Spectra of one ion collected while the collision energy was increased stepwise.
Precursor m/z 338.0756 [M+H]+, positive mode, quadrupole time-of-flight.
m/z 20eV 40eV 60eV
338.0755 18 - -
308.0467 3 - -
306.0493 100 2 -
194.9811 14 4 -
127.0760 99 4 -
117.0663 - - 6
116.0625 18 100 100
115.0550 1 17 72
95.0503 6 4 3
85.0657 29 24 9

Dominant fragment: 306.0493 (C15H17BrNO+) at low energy, 116.0625 (C9H8+) at high energy.
Formula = C16H20BrNO2
Smiles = c1ccc(C2CC2NC(=O)C2(CCOC)CC2)c(Br)c1
